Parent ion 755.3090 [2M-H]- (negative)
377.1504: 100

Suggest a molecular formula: C22H22N2O4. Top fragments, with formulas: 377.1504 C22H21N2O4-. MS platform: Bruker timsTOF Pro 2. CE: 20 eV. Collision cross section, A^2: 268.8.
